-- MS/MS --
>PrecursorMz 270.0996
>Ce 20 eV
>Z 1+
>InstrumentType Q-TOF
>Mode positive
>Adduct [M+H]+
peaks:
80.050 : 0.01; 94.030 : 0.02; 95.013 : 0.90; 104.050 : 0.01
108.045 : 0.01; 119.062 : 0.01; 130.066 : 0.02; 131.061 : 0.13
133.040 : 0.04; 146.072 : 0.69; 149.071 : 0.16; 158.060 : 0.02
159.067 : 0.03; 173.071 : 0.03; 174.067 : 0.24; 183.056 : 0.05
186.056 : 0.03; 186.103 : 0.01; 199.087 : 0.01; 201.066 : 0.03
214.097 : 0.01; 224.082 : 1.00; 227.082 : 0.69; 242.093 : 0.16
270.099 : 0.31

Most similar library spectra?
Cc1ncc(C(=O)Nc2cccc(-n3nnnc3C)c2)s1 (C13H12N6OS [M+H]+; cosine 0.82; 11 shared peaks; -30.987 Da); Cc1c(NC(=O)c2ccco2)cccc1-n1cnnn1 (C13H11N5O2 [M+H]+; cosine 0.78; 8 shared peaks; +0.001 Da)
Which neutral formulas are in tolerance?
C13H11N5O2 (+3.9 ppm), C10H15ClF3N3 (+6.2 ppm), C12H15NO6 (+8.9 ppm); 22 CHNOPSFCl formulas within 10 ppm
Composition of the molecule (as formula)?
C13H11N5O2
Give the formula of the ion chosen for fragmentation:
C13H12N5O2+
Identify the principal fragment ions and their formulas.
186.056 C11H8NO2+; 159.067 C8H7N4+; 95.013 C5H3O2+
Equivalents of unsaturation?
11
Tentative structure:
c1ccc(-n2nnnc2C)cc1NC(=O)c1ccco1
What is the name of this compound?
N-[3-(5-methyl-1H-1,2,3,4-tetrazol-1-yl)phenyl]furan-2-carboxamide
